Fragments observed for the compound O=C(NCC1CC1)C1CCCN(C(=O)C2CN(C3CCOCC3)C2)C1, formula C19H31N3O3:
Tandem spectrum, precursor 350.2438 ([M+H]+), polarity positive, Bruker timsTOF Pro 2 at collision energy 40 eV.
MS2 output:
dominant	237.160 [C13H21N2O2+] 166.087 [C9H12NO2+] 138.092 [C8H12NO+] 112.076 [C6H10NO+] 84.081 [C5H10N+]
intermediate	124.076 [C7H10NO+] 114.092 [C6H12NO+] 70.066 [C4H8N+]
